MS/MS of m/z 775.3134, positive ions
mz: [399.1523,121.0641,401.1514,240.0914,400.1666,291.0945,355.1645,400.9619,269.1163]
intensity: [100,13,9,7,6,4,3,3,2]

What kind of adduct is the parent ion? [2M+Na]+
Elemental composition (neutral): C19H24N2O6
Which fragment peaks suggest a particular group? 121.0641 = methoxybenzyl
Structural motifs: carboxylic acid; amide; lactam; methoxy; benzene ring; morpholine
Which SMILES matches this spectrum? COc1ccc(CN2CC(C(=O)N3CCOC(CC(=O)O)C3)CC2=O)cc1
Instrument: Bruker timsTOF Pro 2
CE: 60 eV
CCS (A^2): 249.6
